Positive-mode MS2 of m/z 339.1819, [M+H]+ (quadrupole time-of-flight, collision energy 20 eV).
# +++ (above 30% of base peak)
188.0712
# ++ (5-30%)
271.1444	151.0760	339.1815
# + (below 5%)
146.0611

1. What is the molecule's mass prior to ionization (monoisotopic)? 338.1743
2. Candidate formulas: C19H22N4O2 (+1.0 ppm), C16H28F2O3S (+5.6 ppm), C19H27FO2S (+9.0 ppm); 39 CHNOPSFCl formulas within 10 ppm
3. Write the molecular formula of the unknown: C19H22N4O2
4. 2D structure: CC(=O)N1CCc2cc(C(=O)N3CCCC3Cn3cccn3)ccc21
